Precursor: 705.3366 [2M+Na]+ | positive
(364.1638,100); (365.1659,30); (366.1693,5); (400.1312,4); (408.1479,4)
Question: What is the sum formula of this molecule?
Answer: C19H23N3O3
Question: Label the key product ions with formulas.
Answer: 364.1638 C19H23N3NaO3+
Question: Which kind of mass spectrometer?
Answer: Bruker timsTOF Pro 2
Question: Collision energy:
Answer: stepped 20/40/60 eV
Question: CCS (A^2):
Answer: 255.6
